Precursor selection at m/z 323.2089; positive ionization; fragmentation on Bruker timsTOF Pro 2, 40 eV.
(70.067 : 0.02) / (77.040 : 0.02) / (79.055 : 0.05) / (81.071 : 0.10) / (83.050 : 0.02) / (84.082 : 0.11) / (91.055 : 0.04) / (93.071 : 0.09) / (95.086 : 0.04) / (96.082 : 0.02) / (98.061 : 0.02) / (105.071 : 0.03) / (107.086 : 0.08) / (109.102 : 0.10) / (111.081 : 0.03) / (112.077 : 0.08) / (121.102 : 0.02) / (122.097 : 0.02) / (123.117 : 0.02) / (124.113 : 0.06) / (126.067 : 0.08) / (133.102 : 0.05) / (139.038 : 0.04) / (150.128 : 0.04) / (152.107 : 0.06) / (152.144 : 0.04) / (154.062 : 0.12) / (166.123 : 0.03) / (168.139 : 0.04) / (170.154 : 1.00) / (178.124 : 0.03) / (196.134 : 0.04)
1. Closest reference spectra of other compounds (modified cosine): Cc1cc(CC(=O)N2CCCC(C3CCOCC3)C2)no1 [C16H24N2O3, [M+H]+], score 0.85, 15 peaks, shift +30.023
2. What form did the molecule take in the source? [M+H]+
3. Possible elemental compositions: C13H27FN4O4 (0.0 ppm), C16H26N4O3 (+3.5 ppm), C14H28F2N4S (+4.2 ppm); 18 CHNOPSFCl formulas within 10 ppm
4. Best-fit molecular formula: C16H26N4O3
5. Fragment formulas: 170.154 C10H20NO+; 154.062 C6H8N3O2+; 112.077 C6H10NO+; 109.102 C8H13+; 107.086 C8H11+; 93.071 C7H9+; 84.082 C5H10N+; 81.071 C6H9+
6. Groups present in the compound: methoxy; urea; piperidine; pyrazole
7. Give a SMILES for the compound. C(=O)(Nc1cn(C)nc1OC)N1CCCC(C2CCOCC2)C1
8. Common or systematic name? N-(3-methoxy-1-methyl-1H-pyrazol-4-yl)-3-(oxan-4-yl)piperidine-1-carboxamide
